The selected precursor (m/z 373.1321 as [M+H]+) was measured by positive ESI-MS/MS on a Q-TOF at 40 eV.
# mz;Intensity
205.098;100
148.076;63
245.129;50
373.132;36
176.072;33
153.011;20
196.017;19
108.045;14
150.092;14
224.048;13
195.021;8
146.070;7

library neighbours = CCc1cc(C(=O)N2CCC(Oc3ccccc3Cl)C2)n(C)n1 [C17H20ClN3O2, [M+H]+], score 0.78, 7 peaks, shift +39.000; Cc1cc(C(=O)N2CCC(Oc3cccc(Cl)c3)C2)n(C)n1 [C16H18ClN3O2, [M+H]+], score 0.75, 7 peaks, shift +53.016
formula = C20H21ClN2O3
precursor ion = C20H22ClN2O3+
smiles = O=C(C1CCOC1c1cccnc1)N1CCC(Oc2ccccc2Cl)C1
